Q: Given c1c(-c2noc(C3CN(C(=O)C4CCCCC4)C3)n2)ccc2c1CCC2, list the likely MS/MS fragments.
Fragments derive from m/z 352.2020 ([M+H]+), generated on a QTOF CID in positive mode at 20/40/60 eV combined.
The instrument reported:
* m=352.202;h=80
* m=242.129;h=100
* m=213.103;h=34
* m=199.124;h=3
* m=171.092;h=8
* m=159.092;h=33
* m=117.071;h=5
* m=115.055;h=4
* m=111.081;h=7
* m=83.086;h=87
Ion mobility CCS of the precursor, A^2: 199.0
